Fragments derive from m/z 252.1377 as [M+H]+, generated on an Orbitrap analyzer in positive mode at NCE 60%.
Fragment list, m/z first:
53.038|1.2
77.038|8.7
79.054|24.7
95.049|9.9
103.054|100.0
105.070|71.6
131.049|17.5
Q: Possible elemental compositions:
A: C17H17NO (-2.4 ppm), C12H17F4N (+2.8 ppm), C10H14FN7 (+3.8 ppm); 6 CHNOPSFCl formulas within 5 ppm
Q: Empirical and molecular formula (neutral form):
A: C17H17NO
Q: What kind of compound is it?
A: Cinnamic acids and derivatives / Cinnamic acid amides
Q: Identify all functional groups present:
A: amide, benzene ring
Q: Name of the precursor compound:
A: N-Phenethylcinnamamide
Q: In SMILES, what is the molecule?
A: O=C(C=Cc1ccccc1)NCCc1ccccc1
Q: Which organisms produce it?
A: Acmella radicans, Spilanthes radicans, Clausena lansium, Clausena indica and 1 more
